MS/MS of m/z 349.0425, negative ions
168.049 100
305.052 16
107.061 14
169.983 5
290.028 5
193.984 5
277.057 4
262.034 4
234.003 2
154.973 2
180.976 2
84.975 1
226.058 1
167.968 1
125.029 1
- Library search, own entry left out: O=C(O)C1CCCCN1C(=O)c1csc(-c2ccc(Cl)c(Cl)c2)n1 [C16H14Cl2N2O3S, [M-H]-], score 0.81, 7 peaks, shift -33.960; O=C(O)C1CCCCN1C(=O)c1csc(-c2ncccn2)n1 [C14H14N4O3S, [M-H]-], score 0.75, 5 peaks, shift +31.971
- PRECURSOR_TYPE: [M-H]-
- Identify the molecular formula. C16H15ClN2O3S
- Write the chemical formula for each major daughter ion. 305.052 C15H14ClN2OS-; 290.028 C14H11ClN2OS-; 277.057 C14H14ClN2S-; 193.984 C9H5ClNS-
- In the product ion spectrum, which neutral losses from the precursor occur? CO2 (carbon dioxide) to 305.052
- Structural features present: carboxylic acid, amide, benzene ring, pyrrolidine, thiazole, aryl chloride
- Propose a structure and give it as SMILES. CC1(C(=O)O)CCCN1C(=O)c1csc(-c2ccc(Cl)cc2)n1
- Which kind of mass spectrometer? Bruker timsTOF Pro 2
- Energy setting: 40 eV
- Collision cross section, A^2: 184.3
